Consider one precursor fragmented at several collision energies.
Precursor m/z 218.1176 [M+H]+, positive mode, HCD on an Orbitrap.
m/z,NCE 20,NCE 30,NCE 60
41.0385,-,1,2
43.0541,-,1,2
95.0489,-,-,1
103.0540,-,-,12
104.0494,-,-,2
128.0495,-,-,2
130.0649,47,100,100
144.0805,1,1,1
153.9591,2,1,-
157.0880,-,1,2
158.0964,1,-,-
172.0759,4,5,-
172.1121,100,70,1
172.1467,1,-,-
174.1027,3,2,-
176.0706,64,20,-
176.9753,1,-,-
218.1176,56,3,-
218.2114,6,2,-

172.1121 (C12H14N+) rules the low-energy spectrum, and 130.0649 (C9H8N+) rules the high-energy one.
Note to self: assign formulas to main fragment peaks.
176.0706 C10H10NO2+; 172.1121 C12H14N+; 130.0649 C9H8N+
Formula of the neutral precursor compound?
C13H15NO2
Structure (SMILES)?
CC(C)n1cc(CC(=O)O)c2ccccc21
